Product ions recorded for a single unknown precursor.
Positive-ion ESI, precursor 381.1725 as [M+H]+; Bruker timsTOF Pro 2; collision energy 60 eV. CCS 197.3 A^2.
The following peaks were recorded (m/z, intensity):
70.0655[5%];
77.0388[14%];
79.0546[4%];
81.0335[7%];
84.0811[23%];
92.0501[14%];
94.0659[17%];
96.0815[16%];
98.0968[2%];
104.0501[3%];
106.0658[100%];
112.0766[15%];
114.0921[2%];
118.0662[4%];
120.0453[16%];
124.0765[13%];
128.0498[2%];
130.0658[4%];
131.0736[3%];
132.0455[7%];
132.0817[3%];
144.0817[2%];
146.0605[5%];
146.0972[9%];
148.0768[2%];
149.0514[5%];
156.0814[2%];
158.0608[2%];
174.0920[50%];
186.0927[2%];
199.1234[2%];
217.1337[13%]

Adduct [M+H]+ -> M = 381.1725 - 1.0073 = 380.1652 Da
There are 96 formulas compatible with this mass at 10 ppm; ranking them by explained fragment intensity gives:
C22H25N2O2P -0.4 ppm, 100%
C12H23F2N8O2P +0.7 ppm, 100%
C21H21FN4O2 +1.0 ppm, 100%
C18H22F2N4O3 -2.0 ppm, 100%
Coverage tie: C21H21FN4O2 and C22H25N2O2P. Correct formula C21H21FN4O2, mass error +1.0 ppm, RDBE 13.
Given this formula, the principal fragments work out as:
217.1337 C13H17N2O+, loss of C8H5FN2O
149.0514 C8H6FN2+, loss of C13H16N2O2
112.0766 C6H10NO+, loss of C15H12FN3O
96.0815 C6H10N+, loss of C15H12FN3O2
84.0811 C5H10N+, loss of C16H12FN3O2; tetrahydropyridinium (piperidine type)
81.0335 C5H5O+, loss of C16H17FN4O
77.0388 C6H5+, loss of C15H17FN4O2; phenyl
Substructure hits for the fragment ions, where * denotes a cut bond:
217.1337 *CN1CCCC(C(=O)Nc2ccccc2)C1
112.0766 *C(=O)C1CCCN(*)C1
96.0815 *CN1CCCC(*)C1
84.0811 *C1CCCN(*)C1
Structure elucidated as O=C(Nc1ccccc1)C1CCCN(Cc2nc(-c3ccc(F)cc3)no2)C1; its formula is C21H21FN4O2.
